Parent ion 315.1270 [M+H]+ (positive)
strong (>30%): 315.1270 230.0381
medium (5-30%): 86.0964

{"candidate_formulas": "C15H20ClFN2O2 (0.0 ppm), C12H23FO6S (-0.7 ppm), C18H19ClN2O (+3.6 ppm), C9H15FN10S (+3.6 ppm); 21 CHNOPSFCl formulas within 5 ppm", "formula": "C15H20ClFN2O2", "fragments": "230.0381 C10H10ClFNO2+; 86.0964 C5H12N+", "smiles": "O=C(NC(CO)CN1CCCCC1)c1cc(F)cc(Cl)c1", "instrument": "Orbitrap ID-X", "collision_energy": "20% (normalized)"}
